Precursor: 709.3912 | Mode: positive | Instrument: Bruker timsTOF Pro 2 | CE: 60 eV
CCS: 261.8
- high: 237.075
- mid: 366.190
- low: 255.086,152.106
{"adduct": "[2M+Na]+", "formula": "C18H25N5O2", "fragments": "366.190 C18H25N5NaO2+; 237.075 C11H10N4NaO+", "groups": "alcohol, urea, pyridine, pyrrolidine, pyrazole", "smiles": "CCC1(CO)CCCN1C(=O)Nc1ccc(-n2nc(C)cc2C)nc1", "name": "N-[6-(3,5-dimethyl-1H-pyrazol-1-yl)pyridin-3-yl]-2-ethyl-2-(hydroxymethyl)pyrrolidine-1-carboxamide"}
